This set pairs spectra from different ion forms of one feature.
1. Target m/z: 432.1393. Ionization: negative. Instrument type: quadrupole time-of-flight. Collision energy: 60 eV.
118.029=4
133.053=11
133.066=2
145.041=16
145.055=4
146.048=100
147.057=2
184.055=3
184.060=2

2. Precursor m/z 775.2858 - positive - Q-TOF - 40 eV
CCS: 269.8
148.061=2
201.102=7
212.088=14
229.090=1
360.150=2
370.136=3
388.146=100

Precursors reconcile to 387.1411 from 432.1393 as [M+HCOO]-; 387.1393 from 775.2858 as [2M+H]+.
1. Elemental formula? C20H19F2N3O3
2. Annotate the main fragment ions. from the [M+HCOO]- precursor, 146.048 C8H6N2O-, 145.041 C8H5N2O-, 118.029 C7H4NO-
3. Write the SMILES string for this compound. O=C1Cc2cc(NC3CCCN(c4ccc(OC(F)F)cc4)C3=O)ccc2N1
